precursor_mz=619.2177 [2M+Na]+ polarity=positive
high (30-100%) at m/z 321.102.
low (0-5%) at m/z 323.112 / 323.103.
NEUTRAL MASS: 298.1129
FORMULA: C14H16F2N2O3
INSTRUMENT: Bruker timsTOF Pro 2
COLLISION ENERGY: 40 eV
CCS: 228.9
